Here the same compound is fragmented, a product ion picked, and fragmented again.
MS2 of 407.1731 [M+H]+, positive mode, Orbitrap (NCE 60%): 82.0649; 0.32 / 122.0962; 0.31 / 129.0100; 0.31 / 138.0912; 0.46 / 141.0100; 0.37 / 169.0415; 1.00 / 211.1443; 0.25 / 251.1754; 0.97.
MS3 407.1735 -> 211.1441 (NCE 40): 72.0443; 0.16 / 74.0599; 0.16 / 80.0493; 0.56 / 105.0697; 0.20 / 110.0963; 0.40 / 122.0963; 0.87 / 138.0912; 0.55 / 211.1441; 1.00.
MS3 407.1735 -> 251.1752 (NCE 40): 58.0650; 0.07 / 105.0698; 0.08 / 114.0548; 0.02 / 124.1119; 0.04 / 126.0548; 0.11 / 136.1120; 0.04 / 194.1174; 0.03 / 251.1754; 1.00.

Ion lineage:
C21H28ClN2O4+ -(C10H9ClO2)-> C11H19N2O2+
C21H28ClN2O4+ -(C7H5ClO2)-> C14H23N2O2+
1. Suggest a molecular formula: C21H27ClN2O4
2. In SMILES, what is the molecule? CN1CC2(CC3CCC(C2)N3C(=O)C(C)(C)Oc2ccc(Cl)cc2)OCC1=O
